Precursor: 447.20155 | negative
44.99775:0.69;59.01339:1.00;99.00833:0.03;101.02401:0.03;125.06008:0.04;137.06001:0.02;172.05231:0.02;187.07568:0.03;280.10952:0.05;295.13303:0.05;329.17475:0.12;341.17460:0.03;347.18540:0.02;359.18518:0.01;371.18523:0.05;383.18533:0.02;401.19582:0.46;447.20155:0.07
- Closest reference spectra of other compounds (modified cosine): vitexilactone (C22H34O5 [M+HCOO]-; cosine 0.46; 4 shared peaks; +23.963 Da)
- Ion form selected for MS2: [M+HCOO]-
- State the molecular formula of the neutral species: C23H30O6
- Formula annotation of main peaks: 401.19582 C23H29O6-; 59.01339 C2H3O2-; 44.99775 CHO2-
- In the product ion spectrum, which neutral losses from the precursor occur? CH2O2 (formic acid from the adduct) to 401.19582
- RDBE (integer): 9
- Chemical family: Lipids and lipid-like molecules > Steroids and steroid derivatives > Pregnane steroids
- Name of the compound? prednisolone acetate
- Enter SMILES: CC(=O)OCC(=O)C1(O)CCC2C3CCC4=CC(=O)C=CC4(C)C3C(O)CC21C
- Instrument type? Orbitrap ID-X
- Energy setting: merged NCE 15/20/60
